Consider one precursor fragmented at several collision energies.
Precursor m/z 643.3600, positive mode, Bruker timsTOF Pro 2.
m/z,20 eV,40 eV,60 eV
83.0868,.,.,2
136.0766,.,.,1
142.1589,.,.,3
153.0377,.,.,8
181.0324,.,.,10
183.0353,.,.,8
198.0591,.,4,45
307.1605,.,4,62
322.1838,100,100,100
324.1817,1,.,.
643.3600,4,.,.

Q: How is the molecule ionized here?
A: [2M+H]+
Q: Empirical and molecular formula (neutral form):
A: C18H27NO2S
Q: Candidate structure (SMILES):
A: CS(=O)c1ccc(CC(=O)NCC2(C)CCCCCC2)cc1
